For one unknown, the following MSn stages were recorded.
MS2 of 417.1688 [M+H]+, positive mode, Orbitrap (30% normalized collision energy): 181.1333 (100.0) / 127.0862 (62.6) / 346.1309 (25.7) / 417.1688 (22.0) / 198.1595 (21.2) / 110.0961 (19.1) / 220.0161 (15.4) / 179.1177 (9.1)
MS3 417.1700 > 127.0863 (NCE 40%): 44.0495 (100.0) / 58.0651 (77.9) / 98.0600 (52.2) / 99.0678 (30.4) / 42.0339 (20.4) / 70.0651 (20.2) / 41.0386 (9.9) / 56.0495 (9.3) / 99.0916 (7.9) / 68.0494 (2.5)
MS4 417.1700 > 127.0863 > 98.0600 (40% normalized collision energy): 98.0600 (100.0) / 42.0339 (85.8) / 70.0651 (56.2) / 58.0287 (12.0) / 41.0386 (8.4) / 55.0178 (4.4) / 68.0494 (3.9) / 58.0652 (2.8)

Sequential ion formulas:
C21H26ClN4O3+ -(C15H15ClN2O2)-> C6H11N2O+ -(CH3N)-> C5H8NO+
1. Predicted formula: C21H25ClN4O3
2. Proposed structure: CN1CCC(N2CCC(NC(=O)Cc3coc(-c4ccc(Cl)cc4)n3)CC2)C1=O
3. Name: 2-[2-(4-chlorophenyl)-1,3-oxazol-4-yl]-N-[1-(1-methyl-2-oxopyrrolidin-3-yl)piperidin-4-yl]acetamide
